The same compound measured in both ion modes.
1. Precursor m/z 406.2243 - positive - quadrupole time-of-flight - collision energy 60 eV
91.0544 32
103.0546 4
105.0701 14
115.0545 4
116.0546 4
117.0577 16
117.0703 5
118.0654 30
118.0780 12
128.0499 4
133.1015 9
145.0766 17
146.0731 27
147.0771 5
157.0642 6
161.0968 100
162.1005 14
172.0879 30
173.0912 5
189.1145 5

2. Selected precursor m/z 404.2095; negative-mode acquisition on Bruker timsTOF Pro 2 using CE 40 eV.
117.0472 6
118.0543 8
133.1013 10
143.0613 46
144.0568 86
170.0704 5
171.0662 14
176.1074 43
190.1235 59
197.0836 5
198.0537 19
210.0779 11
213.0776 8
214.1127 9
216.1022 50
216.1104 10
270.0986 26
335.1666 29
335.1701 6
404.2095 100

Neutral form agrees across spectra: 405.2170 from 406.2243 as [M+H]+; 405.2168 from 404.2095 as [M-H]-.
Q: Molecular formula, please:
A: C23H27N5O2
Q: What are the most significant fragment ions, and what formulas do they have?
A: from the [M-H]- precursor, 216.1022 C13H14NO2-, 190.1235 C12H16NO-, 176.1074 C11H14NO-, 144.0568 C8H6N3-, 143.0613 C9H7N2-
Q: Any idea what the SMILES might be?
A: c1cc(-n2cncn2)ccc1C(C)NC(=O)CNC(=O)c1ccc(C(C)(C)C)cc1
